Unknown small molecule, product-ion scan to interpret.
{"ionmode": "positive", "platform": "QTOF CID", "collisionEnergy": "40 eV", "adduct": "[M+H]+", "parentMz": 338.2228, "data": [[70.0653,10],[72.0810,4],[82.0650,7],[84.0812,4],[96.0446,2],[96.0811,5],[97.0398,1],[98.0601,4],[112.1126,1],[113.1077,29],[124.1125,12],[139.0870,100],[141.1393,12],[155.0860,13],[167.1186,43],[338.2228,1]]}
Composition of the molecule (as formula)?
C21H27N3O
Functional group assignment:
tertiary amine; urea; benzene ring; pyrrolidine
Compound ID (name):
N-[2-(naphthalen-1-yl)ethyl]-[1,3'-bipyrrolidine]-1'-carboxamide
SMILES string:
O=C(NCCc1cccc2ccccc12)N1CCC(N2CCCC2)C1
